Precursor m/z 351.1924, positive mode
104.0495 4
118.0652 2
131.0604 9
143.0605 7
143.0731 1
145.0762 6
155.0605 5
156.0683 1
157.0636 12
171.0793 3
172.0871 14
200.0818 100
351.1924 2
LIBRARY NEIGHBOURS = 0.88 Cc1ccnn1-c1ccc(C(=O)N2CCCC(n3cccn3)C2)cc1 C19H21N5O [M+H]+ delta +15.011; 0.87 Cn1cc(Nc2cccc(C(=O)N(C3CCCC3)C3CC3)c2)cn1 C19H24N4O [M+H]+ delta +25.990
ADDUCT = [M+H]+
NEUTRAL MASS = 350.1855
CANDIDATE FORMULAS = C19H22N6O (-1.1 ppm), C18H32ClFOS (+1.4 ppm), C11H24ClFN10 (-1.9 ppm), C17H31ClO5 (-2.5 ppm), C18H26N2O5 (+2.7 ppm); 20 CHNOPSFCl formulas within 5 ppm
FORMULA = C19H22N6O
RDBE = 12
GROUPS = amide; aniline nitrogen; benzene ring; piperidine; imidazole; pyrazole
SMILES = Cn1ccc(Nc2ccc(C(=O)N3CCC(c4ncc[nH]4)CC3)cc2)n1
INSTRUMENT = Orbitrap ID-X
COLLISION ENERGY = stepped or merged NCE 20/30/60
